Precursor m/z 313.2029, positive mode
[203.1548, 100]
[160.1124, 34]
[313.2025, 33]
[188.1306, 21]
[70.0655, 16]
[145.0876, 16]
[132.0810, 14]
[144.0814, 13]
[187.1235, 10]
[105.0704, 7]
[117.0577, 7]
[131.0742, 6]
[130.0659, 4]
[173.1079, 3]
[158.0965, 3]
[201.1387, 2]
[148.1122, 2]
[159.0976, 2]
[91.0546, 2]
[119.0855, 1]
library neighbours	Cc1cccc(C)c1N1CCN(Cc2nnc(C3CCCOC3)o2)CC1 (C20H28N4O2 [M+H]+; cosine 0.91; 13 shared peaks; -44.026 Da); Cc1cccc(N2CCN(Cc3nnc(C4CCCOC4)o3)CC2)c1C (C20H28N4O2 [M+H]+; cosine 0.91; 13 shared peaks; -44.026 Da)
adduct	[M+H]+
formula	C18H24N4O
fragments	203.1548 C13H19N2+, 188.1306 C12H16N2+, 187.1235 C12H15N2+, 160.1124 C11H14N+, 145.0876 C10H11N+, 144.0814 C10H10N+, 132.0810 C9H10N+, 70.0655 C4H8N+
rdbe	9
smiles	C1CC1c1nc(CN2CCN(c3cccc(C)c3C)CC2)no1
instrument	Bruker timsTOF Pro 2
collision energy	stepped 20/40/60 eV
ccs	182.1
